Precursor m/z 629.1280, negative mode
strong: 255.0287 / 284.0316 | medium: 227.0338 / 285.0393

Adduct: [M+Cl]-
Neutral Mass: 594.1585
Formula: C27H30O15
Smiles: CC1OC(Oc2c(-c3ccc(O)cc3)oc3cc(O)cc(O)c3c2=O)C(OC2OC(CO)C(O)C(O)C2O)C(O)C1O
Name: Kaempferol-3-O-glucosyl(1-2)rhamnoside
Instrument: Orbitrap ID-X
Collision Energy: NCE 60%
